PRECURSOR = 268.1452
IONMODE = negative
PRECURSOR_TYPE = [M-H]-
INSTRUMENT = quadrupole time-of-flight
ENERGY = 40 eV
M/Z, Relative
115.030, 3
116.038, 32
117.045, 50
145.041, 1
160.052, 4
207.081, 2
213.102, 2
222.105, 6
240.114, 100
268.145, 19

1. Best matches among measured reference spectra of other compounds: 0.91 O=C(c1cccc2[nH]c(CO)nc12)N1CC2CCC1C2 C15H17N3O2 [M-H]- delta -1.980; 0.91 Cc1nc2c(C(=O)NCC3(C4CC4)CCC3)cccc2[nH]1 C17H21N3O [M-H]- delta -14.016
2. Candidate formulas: C8H23N5O3S (+1.2 ppm), C16H19N3O (-1.2 ppm), C13H20FN3O2 (-5.5 ppm), C9H24N3O4P (+7.6 ppm); 12 CHNOPSFCl formulas within 10 ppm
3. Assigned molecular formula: C16H19N3O
4. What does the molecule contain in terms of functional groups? amide; benzene ring; pyrrolidine; imidazole
5. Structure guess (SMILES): CC1CC2(CCC2)CN1C(=O)c1cccc2[nH]cnc12
